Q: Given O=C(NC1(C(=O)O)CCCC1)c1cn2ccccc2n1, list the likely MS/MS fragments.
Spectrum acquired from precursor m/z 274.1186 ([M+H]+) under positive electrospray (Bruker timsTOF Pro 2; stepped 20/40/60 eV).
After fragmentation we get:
90.0344 21 C6H4N+
117.0455 35 C7H5N2+
144.0566 5 C8H6N3+
145.0406 100 C8H5N2O+
163.0512 3
228.1138 62 C13H14N3O+
274.1189 19 C14H16N3O3+
Collision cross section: 165.0
